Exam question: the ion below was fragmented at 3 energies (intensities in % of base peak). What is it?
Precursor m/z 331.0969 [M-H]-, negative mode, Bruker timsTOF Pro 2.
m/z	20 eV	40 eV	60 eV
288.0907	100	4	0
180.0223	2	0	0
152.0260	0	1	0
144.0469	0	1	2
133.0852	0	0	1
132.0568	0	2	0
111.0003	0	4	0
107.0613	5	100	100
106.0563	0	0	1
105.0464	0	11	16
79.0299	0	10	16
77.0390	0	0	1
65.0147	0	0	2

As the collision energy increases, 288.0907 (C15H15ClN3O-) gives way to 107.0613 (C6H7N2-) as the dominant ion.
Fragments: 288.0907 C15H15ClN3O-, 107.0613 C6H7N2-, 105.0464 C6H5N2-, 79.0299 C4H3N2-
Formula: C16H17ClN4O2
Smiles: CC(NC(=O)c1cnn2c1CCC2)(C(N)=O)c1cccc(Cl)c1
